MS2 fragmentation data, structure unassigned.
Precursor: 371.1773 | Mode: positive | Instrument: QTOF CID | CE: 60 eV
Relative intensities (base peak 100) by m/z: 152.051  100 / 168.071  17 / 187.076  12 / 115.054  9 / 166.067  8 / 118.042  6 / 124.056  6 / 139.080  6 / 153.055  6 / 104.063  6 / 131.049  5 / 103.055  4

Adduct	[M+H]+
Formula	C21H23FN2O3
Name	N-[cyclopropyl(2,3-dihydro-1,4-benzodioxin-6-yl)methyl]-4-(dimethylamino)-2-fluorobenzamide
Smiles	CN(C)c1ccc(C(=O)NC(c2ccc3c(c2)OCCO3)C2CC2)c(F)c1
